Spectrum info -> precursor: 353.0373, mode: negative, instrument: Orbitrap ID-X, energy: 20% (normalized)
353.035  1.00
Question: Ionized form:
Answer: [M-H]-
Question: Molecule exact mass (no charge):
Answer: 354.0441
Question: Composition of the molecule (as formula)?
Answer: C15H15ClN2O4S
Question: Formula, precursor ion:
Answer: C15H14ClN2O4S-
